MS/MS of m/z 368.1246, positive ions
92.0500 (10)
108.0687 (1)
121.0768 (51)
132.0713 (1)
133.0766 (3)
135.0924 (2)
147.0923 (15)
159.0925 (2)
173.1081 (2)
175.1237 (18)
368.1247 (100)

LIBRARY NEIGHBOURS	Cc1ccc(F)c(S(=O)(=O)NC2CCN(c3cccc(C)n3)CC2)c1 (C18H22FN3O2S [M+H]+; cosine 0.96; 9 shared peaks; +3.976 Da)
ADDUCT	[M+H]+
NEUTRAL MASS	367.1166
FORMULA	C17H19F2N3O2S
SMILES	Cc1cccc(N2CCC(NS(=O)(=O)c3cccc(F)c3F)CC2)n1
INSTRUMENT	Bruker timsTOF Pro 2
COLLISION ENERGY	stepped 20/40/60 eV
CCS	176.4
